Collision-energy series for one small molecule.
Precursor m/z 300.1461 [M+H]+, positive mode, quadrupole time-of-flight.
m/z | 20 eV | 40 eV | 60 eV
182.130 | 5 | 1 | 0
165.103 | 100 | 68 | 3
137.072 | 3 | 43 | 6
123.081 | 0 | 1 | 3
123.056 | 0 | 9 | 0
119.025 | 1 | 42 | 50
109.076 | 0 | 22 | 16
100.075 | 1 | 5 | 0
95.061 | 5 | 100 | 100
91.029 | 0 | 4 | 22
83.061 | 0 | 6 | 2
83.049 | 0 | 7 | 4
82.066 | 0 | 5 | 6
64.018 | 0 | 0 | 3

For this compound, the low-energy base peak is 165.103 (C9H13N2O+) and the high-energy base peak is 95.061 (C5H7N2+).
fragments: 165.103 C9H13N2O+, 137.072 C7H9N2O+, 119.025 C6H3N2O+, 109.076 C6H9N2+, 95.061 C5H7N2+, 91.029 C5H3N2+
formula: C15H17N5O2
smiles: Cn1cc(C2OCCCC2NC(=O)c2c[nH]c(C#N)c2)cn1
